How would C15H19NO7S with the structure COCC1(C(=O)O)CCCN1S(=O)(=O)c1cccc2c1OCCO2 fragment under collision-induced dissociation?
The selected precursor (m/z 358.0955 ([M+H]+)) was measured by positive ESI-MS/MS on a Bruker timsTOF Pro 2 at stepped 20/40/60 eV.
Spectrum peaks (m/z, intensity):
high [> 30 %]	312.090 [C14H18NO5S+]	107.013 [C6H3O2+]	114.092 [C6H12NO+]	135.044 [C8H7O2+]
mid [5–30 %]	82.065 [C5H8N+]	199.007 [C8H7O4S+]	112.076 [C6H10NO+]	183.011 [C8H7O3S+]	128.071 [C6H10NO2+]
CCS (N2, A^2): 166.9
